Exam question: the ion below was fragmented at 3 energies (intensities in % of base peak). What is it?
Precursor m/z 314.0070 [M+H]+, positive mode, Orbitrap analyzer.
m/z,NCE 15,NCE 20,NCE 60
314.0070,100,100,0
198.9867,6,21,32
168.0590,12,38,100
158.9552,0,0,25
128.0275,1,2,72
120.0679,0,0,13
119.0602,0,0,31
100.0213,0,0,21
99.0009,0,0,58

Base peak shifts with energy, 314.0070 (C10H13BrN5S+) first, then 168.0590 (C7H10N3S+) at the top of the ramp.
Chemical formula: C10H12BrN5S. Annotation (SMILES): Cc1nnc(N2CC(Cn3cc(Br)cn3)C2)s1. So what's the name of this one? 2-{3-[(4-bromo-1H-pyrazol-1-yl)methyl]azetidin-1-yl}-5-methyl-1,3,4-thiadiazole.
